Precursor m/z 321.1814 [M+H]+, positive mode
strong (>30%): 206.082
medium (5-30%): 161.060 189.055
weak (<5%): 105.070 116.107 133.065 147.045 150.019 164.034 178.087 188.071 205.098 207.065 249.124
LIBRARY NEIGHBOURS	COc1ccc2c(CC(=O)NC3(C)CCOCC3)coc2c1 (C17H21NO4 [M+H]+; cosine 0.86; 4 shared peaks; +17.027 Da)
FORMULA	C17H24N2O4
SMILES	CC1CCOCCN1C(=O)c1coc2c1C(=O)NCC(C)(C)C2
INSTRUMENT	Bruker timsTOF Pro 2
COLLISION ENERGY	40 eV
CCS	249.9
